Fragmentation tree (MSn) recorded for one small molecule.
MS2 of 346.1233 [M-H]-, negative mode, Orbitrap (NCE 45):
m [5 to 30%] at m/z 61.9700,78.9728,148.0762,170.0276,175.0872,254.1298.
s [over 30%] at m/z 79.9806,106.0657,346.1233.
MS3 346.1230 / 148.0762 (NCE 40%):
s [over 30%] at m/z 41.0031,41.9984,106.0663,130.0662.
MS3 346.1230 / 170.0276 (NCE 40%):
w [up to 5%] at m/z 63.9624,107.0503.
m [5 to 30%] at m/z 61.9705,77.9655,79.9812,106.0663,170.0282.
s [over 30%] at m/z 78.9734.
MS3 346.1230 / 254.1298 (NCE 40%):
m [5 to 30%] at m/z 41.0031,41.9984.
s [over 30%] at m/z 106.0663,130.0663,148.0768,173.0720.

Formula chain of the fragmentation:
C17H20N3O3S-, minus C8H10N2O2S gives C9H10NO-
C17H20N3O3S-, minus C10H12N2O gives C7H8NO2S-
Formula	C17H21N3O3S
Smiles	Cc1c(C(=O)N2CCCC2c2cccn2C)cccc1S(N)(=O)=O
